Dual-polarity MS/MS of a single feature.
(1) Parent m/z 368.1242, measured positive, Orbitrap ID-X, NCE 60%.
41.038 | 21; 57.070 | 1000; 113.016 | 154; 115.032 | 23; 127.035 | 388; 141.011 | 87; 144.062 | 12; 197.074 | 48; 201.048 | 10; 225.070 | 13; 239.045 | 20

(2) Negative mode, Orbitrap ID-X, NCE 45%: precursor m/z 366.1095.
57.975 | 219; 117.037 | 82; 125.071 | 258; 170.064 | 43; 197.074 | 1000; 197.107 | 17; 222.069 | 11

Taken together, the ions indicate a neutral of 367.1169 from 368.1242 as [M+H]+; 367.1168 from 366.1095 as [M-H]-.
1. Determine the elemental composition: C17H19F2N3O2S
2. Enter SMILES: CC(C)(C)C(=O)Nc1nc(CC(=O)NCc2c(F)cccc2F)cs1
